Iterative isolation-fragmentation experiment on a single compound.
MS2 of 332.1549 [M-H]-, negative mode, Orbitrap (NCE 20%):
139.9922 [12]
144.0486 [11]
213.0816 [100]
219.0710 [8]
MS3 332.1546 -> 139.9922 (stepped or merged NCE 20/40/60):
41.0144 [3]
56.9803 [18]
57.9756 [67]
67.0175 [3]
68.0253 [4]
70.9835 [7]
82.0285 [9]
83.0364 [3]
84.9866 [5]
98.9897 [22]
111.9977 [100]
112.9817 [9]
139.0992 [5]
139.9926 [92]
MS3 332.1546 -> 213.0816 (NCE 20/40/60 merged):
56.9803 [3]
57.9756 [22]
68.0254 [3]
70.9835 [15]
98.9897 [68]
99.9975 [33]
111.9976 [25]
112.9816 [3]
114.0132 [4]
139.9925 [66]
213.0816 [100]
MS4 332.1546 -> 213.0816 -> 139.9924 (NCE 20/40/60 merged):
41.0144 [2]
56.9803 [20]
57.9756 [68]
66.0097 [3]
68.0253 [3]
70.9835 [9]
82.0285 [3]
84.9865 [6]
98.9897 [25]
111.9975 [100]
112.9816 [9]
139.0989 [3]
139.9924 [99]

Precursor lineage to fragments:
C16H22N5OS- -(C12H20N2)-> C4H2N3OS-
C16H22N5OS- -(C8H9N)-> C8H13N4OS- -(C4H11N)-> C4H2N3OS-
{"formula": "C16H23N5OS", "smiles": "c1(CNn2cnnc2SCC(=O)NC(C)(C)C)ccc(C)cc1"}
